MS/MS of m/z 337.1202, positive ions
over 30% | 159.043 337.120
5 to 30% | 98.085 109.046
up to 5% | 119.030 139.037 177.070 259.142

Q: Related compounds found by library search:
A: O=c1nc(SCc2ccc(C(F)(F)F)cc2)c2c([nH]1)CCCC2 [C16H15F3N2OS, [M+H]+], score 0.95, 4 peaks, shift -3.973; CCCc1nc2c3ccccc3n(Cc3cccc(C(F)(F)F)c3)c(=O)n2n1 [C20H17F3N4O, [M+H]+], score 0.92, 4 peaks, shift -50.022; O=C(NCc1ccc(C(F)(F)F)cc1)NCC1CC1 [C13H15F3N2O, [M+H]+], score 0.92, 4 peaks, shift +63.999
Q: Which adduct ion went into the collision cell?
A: [M+H]+
Q: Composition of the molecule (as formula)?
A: C14H19F3N2O2S
Q: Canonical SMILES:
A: CS(=O)(=O)N1CCCN(Cc2ccccc2C(F)(F)F)CC1
Q: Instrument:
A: Bruker timsTOF Pro 2
Q: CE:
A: 20/40/60 eV combined
Q: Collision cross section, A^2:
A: 165.0
